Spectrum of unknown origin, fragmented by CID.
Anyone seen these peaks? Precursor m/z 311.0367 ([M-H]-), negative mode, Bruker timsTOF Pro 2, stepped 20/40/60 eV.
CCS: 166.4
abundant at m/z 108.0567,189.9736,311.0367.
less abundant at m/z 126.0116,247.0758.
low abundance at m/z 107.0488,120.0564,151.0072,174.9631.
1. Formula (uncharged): C12H13ClN4O2S
2. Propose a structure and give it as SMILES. O=S(=O)(c1cccc(Cl)c1)N1CCCC1c1nc[nH]n1
